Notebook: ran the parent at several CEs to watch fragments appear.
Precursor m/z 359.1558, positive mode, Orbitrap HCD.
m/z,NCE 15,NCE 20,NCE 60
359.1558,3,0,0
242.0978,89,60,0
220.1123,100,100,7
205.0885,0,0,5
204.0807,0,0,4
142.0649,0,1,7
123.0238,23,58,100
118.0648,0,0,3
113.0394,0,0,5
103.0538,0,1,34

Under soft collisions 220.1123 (C16H14N+) leads; under hard collisions 123.0238 (C7H4FO+) leads.
Precursor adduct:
[M+H]+
What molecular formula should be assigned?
C23H19FN2O
Compound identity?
4-fluoro-N-[2-(1H-indol-3-yl)-2-phenylethyl]benzamide
Structural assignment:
O=C(NCC(c1ccccc1)c1c[nH]c2ccccc12)c1ccc(F)cc1
